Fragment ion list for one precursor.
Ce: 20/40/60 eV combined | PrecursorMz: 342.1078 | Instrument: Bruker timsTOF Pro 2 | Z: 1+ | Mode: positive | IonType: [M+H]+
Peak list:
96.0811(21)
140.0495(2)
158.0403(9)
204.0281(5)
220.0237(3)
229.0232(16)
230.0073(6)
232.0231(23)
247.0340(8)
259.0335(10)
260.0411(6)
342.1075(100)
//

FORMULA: C18H16FN3OS
SMILES: O=c1[nH]c(CN2CC3CC3C2)nc2cc(-c3ccc(F)cc3)sc12
